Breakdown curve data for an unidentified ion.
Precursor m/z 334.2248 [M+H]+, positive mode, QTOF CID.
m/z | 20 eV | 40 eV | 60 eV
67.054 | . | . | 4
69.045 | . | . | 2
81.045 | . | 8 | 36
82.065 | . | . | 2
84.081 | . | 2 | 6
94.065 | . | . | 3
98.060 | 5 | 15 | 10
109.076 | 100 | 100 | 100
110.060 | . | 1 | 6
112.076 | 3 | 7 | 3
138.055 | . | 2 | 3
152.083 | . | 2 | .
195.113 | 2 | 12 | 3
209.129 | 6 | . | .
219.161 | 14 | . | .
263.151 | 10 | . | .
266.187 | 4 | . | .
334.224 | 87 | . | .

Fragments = 219.161 C12H19N4+, 195.113 C10H15N2O2+, 109.076 C6H9N2+, 98.060 C5H8NO+, 81.045 C4H5N2+
Formula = C17H27N5O2
Name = N-[3-(1H-pyrazol-1-yl)propyl]-1-(pyrrolidine-1-carbonyl)piperidine-4-carboxamide
Smiles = O=C(NCCCn1cccn1)C1CCN(C(=O)N2CCCC2)CC1
